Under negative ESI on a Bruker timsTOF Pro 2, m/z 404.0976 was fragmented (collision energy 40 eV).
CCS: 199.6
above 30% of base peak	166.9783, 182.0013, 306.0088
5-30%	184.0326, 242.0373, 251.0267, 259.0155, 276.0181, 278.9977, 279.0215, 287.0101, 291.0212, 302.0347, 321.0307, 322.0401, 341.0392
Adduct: [M-H]-
Formula: C17H19ClF3N3O3
Smiles: COc1cc(C(=O)NC(c2cnn(C)c2)C(F)(F)F)cc(Cl)c1OC(C)C
